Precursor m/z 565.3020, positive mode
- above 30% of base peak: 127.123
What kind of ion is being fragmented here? [M+H]+. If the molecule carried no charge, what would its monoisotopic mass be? 564.2961. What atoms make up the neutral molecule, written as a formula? C32H36N8O2. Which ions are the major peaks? 127.123 C7H15N2+. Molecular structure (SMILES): Cc1cccc(Cn2nc(C3CC3)c3c(NC(=O)c4cnc5cc(OCCN6CCN(C)CC6)ccn45)cccc32)n1. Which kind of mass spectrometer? Orbitrap ID-X. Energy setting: 20% (normalized).
